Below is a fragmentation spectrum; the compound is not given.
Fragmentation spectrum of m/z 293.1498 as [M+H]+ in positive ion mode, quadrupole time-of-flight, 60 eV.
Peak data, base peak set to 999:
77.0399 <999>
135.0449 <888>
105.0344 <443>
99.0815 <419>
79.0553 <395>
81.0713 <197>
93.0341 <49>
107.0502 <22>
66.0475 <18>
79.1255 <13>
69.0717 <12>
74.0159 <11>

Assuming [M+H]+, subtracting the adduct gives 293.1498 - 1.0073 = 292.1425 Da for the neutral.
Taking C15H20N2O4 from the 23 candidates at 10 ppm (+0.7 ppm error, RDBE 7).
So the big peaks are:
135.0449 C8H7O2+, loss of C7H14N2O2
105.0344 C7H5O+, loss of C8H16N2O3
99.0815 C6H11O+, loss of C9H10N2O3
93.0341 C6H5O+, loss of C9H16N2O3
81.0713 C6H9+, loss of C9H12N2O4
79.0553 C6H7+, loss of C9H14N2O4
77.0399 C6H5+, loss of C9H16N2O4; phenyl
Structural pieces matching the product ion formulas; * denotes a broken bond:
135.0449 *Cc1cccc2c1OCO2
99.0815 *CC1CCOCC1
ID: O=C(NCc1cccc2c1OCO2)NCC1CCOCC1  FORMULA: C15H20N2O4
Be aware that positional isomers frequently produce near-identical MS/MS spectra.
